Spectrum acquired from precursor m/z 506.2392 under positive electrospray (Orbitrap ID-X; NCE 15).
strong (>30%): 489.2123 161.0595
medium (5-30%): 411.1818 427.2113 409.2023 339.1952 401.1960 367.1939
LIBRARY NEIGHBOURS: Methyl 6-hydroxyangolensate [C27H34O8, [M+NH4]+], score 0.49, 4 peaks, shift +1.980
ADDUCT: [M+NH4]+
FORMULA: C26H32O9
FRAGMENTS: 489.2123 C26H33O9+, 427.2113 C25H31O6+, 411.1818 C24H27O6+, 409.2023 C25H29O5+, 161.0595 C10H9O2+
NEUTRAL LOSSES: H3N (ammonia from the adduct) to 489.2123
GROUPS: lactone; ketone; alcohol; furan; epoxide
SMILES: O1C(=O)CC(O)C2(C)C(CC(=O)C3(C)C2C(O)CC2(C)C(c4ccoc4)OC(=O)C4OC423)C1(C)C
REPORTED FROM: Clausena excavata
